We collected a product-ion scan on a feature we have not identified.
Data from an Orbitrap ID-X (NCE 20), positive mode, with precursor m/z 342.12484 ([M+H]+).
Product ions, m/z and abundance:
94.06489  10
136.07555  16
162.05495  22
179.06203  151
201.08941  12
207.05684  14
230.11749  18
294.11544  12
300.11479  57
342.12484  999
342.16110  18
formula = C20H20ClNO2
smiles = CC(=O)c1cccc(NC(=O)C2(c3ccc(Cl)cc3)CCCC2)c1
